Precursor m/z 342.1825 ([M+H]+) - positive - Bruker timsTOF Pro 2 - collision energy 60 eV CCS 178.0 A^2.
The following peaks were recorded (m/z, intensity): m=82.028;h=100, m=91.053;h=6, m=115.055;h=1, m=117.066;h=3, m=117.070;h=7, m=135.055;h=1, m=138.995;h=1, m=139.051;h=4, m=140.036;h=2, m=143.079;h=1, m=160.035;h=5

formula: C19H23N3O3
name: 1-[2-(2-benzylpiperidin-1-yl)-2-oxoethyl]-3-methyl-1,2,3,4-tetrahydropyrimidine-2,4-dione
smiles: Cn1c(=O)ccn(CC(=O)N2CCCCC2Cc2ccccc2)c1=O
